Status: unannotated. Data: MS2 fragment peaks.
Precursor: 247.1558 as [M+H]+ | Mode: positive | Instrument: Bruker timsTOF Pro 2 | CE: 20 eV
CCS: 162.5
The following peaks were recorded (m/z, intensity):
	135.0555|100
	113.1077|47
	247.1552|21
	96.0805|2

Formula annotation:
C13H18N4O
Structure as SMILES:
Cc1cc(NC(=O)N2CC3CCC2CN3)ccn1
